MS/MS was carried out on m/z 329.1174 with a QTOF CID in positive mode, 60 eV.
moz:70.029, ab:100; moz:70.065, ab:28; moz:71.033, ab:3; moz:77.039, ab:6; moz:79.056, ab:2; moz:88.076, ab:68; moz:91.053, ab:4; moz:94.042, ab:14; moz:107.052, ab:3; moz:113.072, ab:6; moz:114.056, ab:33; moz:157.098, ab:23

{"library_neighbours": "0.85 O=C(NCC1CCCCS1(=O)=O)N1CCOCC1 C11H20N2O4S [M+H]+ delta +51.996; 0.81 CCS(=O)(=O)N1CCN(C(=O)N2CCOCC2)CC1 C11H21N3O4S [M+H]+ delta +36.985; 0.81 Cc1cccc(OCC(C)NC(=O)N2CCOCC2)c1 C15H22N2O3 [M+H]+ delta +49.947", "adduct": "[M+H]+", "formula": "C14H20N2O5S", "fragments": "114.056 C5H8NO2+, 88.076 C4H10NO+, 70.029 C3H4NO+", "diagnostic_ions": "77.039 = phenyl", "rdbe": "6", "groups": "sulfone, urea, benzene ring, morpholine", "name": "N-[2-(4-methanesulfonylphenoxy)ethyl]morpholine-4-carboxamide", "smiles": "CS(=O)(=O)c1ccc(OCCNC(=O)N2CCOCC2)cc1"}
